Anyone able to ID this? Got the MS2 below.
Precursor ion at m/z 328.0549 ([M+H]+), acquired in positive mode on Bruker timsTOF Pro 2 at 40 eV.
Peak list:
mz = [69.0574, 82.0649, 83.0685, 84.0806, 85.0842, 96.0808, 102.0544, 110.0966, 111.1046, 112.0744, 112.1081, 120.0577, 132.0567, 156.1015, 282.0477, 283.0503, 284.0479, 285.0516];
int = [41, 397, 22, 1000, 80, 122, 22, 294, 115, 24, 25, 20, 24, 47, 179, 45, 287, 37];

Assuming [M+H]+, what neutral mass results? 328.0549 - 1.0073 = 327.0476 Da.
Allowing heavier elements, C14H18BrNO3 fits at +1.9 ppm (RDBE 6).
Assign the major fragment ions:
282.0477 C13H17BrNO+, loss of CH2O2
156.1015 C8H14NO2+, loss of C6H5BrO
111.1046 C7H13N+, loss of C7H6BrO3
110.0966 C7H12N+, loss of C7H7BrO3
96.0808 C6H10N+, loss of C8H9BrO3
84.0806 C5H10N+, loss of C9H9BrO3; tetrahydropyridinium (piperidine type)
82.0649 C5H8N+, loss of C9H11BrO3
These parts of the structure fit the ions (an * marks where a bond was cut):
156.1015 *C1CCN(C(=O)C(C)O)CC1
84.0806 *C1CCN(*)CC1
82.0649 *C1CCN(*)CC1
Name: 1-[4-(3-bromophenoxy)piperidin-1-yl]-2-hydroxypropan-1-one; Formula: C14H18BrNO3; SMILES: CC(O)C(=O)N1CCC(Oc2cccc(Br)c2)CC1
